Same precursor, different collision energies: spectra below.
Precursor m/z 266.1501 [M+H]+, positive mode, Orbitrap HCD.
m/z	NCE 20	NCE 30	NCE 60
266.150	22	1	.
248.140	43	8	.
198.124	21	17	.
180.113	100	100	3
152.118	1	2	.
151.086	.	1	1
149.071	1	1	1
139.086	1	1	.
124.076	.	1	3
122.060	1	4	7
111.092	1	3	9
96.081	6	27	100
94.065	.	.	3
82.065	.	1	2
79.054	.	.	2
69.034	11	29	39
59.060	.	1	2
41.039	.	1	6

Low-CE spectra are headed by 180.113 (C9H14N3O+); high-CE spectra are headed by 96.081 (C6H10N+).
Annotate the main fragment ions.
248.140 C13H18N3O2+; 198.124 C9H16N3O2+; 180.113 C9H14N3O+; 96.081 C6H10N+; 69.034 C4H5O+
MolecularFormula:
C13H19N3O3
Suggested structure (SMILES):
Cc1noc(CC2(O)CCCN(C(=O)C3CC3)C2)n1
